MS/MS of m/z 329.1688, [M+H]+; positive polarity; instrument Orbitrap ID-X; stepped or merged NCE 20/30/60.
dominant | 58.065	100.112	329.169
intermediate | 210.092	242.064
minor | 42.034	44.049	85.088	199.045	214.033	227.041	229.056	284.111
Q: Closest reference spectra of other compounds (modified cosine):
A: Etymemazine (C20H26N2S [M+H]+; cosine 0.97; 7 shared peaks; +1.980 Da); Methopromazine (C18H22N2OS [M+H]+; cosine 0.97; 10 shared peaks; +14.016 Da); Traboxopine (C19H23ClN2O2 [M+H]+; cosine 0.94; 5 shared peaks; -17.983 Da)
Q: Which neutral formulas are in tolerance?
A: C19H24N2OS (+1.8 ppm), C11H20N8O4 (+2.4 ppm), C17H29O2PS (-3.2 ppm); 19 CHNOPSFCl formulas within 5 ppm
Q: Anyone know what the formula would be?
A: C19H24N2OS
Q: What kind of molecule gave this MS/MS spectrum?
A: Organoheterocyclic compounds > Benzothiazines > Phenothiazines
Q: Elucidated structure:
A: COc1ccc2c(c1)N(CC(C)CN(C)C)c1ccccc1S2
Q: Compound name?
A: Levomepromazine
